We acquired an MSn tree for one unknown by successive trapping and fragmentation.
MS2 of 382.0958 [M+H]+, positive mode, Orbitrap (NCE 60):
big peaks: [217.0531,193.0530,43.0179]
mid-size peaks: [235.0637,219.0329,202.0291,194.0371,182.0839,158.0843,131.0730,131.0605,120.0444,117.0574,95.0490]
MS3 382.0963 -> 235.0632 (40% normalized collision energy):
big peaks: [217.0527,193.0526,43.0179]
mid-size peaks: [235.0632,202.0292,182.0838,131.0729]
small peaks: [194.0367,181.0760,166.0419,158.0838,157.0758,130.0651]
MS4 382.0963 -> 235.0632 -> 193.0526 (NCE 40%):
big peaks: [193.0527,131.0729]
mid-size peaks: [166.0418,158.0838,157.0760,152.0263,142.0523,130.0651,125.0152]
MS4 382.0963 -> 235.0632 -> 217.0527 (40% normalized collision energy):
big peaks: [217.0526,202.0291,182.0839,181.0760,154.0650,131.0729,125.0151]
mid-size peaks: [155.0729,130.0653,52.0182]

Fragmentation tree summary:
C20H17ClN3O3+ -(C8H5NO2)-> C12H12ClN2O+ -(C2H2O)-> C10H10ClN2+
C20H17ClN3O3+ -(C8H5NO2)-> C12H12ClN2O+ -(H2O)-> C12H10ClN2+
FORMULA	C20H16ClN3O3
NAME	3-acetyl-1-(3-chloro-2-methylphenyl)-5-phenyl-3a,6a-dihydropyrrolo[3,4-c]pyrazole-4,6(1H,5H)-dione
SMILES	CC(=O)C1=NN(c2cccc(Cl)c2C)C2C(=O)N(c3ccccc3)C(=O)C12
